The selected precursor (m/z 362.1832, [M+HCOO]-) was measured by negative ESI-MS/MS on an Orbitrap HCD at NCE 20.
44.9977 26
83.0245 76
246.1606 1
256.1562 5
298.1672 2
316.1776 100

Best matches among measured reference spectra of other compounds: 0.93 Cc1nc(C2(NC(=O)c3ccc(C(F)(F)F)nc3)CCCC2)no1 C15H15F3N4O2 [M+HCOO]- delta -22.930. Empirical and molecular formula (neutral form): C16H23N5O2. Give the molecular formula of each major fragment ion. 316.1776 C16H22N5O2-, 256.1562 C14H18N5-, 83.0245 C3H3N2O-. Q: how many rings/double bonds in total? 8. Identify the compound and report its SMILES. Cc1nc(C(C)(C)NC(=O)c2cc(C3CCCCC3)[nH]n2)no1. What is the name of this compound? 3-cyclohexyl-N-[2-(5-methyl-1,2,4-oxadiazol-3-yl)propan-2-yl]-1H-pyrazole-5-carboxamide.
